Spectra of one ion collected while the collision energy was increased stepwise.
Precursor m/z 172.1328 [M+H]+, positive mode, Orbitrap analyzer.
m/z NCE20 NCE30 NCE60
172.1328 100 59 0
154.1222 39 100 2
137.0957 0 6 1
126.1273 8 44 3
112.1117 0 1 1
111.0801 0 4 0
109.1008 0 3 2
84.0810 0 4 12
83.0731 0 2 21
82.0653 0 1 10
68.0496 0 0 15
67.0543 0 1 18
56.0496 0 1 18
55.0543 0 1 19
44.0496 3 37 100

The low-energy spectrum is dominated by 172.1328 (C9H18NO2+), the high-energy spectrum by 44.0496 (C2H6N+).
{"formula": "C9H17NO2", "smiles": "CC(C)(C(=O)O)C1CCCNC1", "name": "2-methyl-2-(piperidin-3-yl)propanoic acid"}
